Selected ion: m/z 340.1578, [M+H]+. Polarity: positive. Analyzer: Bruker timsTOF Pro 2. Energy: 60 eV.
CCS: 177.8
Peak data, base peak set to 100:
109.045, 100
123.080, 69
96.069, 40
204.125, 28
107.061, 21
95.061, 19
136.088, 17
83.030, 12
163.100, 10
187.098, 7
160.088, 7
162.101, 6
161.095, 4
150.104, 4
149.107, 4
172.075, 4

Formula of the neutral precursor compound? C18H18FN5O. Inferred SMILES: Cc1cc(C)nc(-n2nc(C)cc2NC(=O)Cc2cccc(F)c2)n1.
